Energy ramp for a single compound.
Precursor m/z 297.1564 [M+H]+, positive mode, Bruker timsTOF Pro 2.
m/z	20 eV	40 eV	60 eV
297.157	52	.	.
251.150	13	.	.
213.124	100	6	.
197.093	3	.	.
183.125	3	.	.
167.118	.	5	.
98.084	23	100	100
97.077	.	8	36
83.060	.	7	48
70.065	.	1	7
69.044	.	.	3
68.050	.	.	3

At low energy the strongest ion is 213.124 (C10H17N2O3+), but at high energy 98.084 (C5H10N2+) outgrows it.
formula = C13H20N4O4
smiles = Cc1nc(CN2CCN(C3(C(=O)O)CCOC3)CC2)no1
name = 3-{4-[(5-methyl-1,2,4-oxadiazol-3-yl)methyl]piperazin-1-yl}oxolane-3-carboxylic acid
